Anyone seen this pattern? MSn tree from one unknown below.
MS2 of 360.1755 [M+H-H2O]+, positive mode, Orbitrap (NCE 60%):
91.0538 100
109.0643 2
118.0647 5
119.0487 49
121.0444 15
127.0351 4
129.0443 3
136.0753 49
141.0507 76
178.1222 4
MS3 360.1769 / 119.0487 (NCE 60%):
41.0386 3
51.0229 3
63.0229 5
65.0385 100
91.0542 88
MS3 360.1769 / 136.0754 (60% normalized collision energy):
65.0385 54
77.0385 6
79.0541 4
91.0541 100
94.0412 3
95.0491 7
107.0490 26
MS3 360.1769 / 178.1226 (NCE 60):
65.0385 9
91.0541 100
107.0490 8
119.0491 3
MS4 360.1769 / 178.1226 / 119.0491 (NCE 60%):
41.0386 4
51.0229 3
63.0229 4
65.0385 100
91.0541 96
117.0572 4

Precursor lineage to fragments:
C21H24F2NO2+, minus C13H17F2NO gives C8H7O+
C21H24F2NO2+, minus C13H14F2O gives C8H10NO+
C21H24F2NO2+, minus C10H8F2O gives C11H16NO+, minus C3H9N gives C8H7O+
Q: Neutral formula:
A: C21H25F2NO3
Q: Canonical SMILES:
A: CC(C)Oc1ccc(C(O)CNC(=O)CC(C)c2ccc(F)cc2F)cc1
